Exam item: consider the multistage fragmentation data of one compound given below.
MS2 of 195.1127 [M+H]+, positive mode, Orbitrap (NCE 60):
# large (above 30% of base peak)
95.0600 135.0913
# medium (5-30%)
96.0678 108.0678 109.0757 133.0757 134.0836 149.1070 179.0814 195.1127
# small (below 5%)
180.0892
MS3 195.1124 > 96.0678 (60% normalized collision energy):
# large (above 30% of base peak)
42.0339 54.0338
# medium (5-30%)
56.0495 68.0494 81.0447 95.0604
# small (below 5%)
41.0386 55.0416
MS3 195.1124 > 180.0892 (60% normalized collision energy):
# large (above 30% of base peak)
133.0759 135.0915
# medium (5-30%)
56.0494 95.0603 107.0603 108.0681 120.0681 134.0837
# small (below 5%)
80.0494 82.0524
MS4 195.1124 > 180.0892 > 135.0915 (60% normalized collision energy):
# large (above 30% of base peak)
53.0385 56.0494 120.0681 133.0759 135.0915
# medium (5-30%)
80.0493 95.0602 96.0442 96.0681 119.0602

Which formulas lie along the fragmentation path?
C10H15N2O2+ -(C5H7O2)-> C5H8N2+
C10H15N2O2+ -(CH3)-> C9H12N2O2+ -(CHO2)-> C8H11N2+
- Predicted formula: C10H14N2O2
- SMILES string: Cc1cn2c(n1)C(C)CC(C(=O)O)C2
